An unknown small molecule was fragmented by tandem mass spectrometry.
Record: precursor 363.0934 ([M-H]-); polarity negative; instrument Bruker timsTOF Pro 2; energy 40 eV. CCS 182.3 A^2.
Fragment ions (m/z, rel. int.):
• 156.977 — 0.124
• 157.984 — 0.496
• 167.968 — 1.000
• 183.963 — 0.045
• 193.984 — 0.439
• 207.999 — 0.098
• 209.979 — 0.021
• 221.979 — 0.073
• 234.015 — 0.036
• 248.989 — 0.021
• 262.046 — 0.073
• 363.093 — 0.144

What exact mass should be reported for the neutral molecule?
364.1012
Interpreted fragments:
193.984 C9H5ClNS-, 167.968 C7H3ClNS-, 157.984 C6H5ClNS-
The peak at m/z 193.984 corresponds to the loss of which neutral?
C9H15NO2
Molecular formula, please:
C18H21ClN2O2S
Structural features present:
amide; lactam; thioether; benzene ring; aryl chloride
Structural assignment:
O=C1Nc2cc(Cl)ccc2SC1CC(=O)N(C1CCCC1)C1CC1
So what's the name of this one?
2-(6-chloro-3-oxo-3,4-dihydro-2H-1,4-benzothiazin-2-yl)-N-cyclopentyl-N-cyclopropylacetamide
